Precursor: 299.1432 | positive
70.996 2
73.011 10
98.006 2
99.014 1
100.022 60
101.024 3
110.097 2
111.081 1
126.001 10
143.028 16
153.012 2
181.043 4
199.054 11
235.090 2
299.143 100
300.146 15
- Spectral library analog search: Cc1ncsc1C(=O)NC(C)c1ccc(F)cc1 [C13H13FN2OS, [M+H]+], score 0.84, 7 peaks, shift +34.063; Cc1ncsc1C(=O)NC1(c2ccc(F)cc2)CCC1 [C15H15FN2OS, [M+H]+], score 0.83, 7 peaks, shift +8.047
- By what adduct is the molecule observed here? [M+H]+
- Which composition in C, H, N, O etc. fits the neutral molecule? C14H22N2O3S
- What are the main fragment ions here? 199.054 C8H11N2O2S+; 181.043 C8H9N2OS+; 143.028 C5H7N2OS+; 126.001 C5H4NOS+; 100.022 C4H6NS+
- What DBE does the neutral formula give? 5
- SMILES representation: C1C(OCC)C(C)(C)C1(CO)NC(=O)c1scnc1C
- MS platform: Bruker timsTOF Pro 2
- Energy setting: stepped 20/40/60 eV
- Collision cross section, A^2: 175.5
